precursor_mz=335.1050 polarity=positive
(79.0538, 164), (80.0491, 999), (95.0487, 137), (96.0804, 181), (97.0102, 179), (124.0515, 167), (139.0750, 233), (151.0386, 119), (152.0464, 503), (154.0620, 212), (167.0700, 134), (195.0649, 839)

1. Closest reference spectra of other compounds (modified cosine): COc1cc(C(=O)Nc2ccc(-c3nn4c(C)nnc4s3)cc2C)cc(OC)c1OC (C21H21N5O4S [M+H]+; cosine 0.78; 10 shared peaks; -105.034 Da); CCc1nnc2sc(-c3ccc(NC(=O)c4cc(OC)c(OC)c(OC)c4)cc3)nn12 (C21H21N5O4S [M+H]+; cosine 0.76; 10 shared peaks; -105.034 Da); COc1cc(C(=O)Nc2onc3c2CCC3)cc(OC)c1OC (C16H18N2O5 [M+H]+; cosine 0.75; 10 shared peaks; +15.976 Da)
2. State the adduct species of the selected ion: [M+H]+
3. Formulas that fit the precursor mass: C13H22ClF3O2S (-1.2 ppm), C17H19O5P (+2.1 ppm), C16H18N2O4S (-3.0 ppm), C20H10N6 (+3.1 ppm); 43 CHNOPSFCl formulas within 5 ppm
4. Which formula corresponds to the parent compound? C16H18N2O4S
5. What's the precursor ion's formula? C16H19N2O4S+
6. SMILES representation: COc1cc(C(=O)NN=Cc2ccsc2C)cc(OC)c1OC
7. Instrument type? Orbitrap ID-X
8. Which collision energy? NCE 60
